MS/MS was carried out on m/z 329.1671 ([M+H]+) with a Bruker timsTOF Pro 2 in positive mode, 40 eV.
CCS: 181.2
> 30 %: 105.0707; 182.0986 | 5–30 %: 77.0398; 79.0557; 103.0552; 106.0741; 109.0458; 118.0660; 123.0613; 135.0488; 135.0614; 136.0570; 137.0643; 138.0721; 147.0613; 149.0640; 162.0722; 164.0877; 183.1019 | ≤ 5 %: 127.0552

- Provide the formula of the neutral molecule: C19H21FN2O2
- Compound: 2-(4-fluorophenyl)-N-(1-phenylethyl)morpholine-4-carboxamide
- What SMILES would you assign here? CC(NC(=O)N1CCOC(c2ccc(F)cc2)C1)c1ccccc1
